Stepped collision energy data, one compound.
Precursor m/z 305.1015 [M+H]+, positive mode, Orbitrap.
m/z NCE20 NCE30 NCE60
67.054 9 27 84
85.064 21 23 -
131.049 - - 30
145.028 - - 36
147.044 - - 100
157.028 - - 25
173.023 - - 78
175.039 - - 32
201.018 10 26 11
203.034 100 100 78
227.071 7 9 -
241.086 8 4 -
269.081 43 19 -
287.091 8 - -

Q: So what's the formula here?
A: C16H16O6
Q: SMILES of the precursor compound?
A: C(Oc1c2occc2cc2ccc(=O)oc12)C(O)C(C)(C)O
Q: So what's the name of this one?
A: Heraclenol
Q: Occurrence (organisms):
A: Skimmia laureola, Rhadinothamnus rudis, Metrodorea flavida, Decatropis bicolor, among others
